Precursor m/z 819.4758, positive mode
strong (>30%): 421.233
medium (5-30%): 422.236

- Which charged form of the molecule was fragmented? [2M+Na]+
- So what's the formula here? C21H30N6O2
- What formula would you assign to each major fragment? 421.233 C21H30N6NaO2+
- Instrument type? Bruker timsTOF Pro 2
- Which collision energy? 40 eV
- Collision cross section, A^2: 275.4
